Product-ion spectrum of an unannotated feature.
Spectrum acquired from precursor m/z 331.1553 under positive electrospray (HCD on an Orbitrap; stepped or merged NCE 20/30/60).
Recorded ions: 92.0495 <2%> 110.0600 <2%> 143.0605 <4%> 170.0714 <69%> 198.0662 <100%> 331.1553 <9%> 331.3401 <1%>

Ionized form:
[M+H-H2O]+
Formula:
C20H20N4O2
Connectivity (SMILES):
CC(NC(=O)c1ccc(Nc2ncccn2)cc1)C(O)c1ccccc1
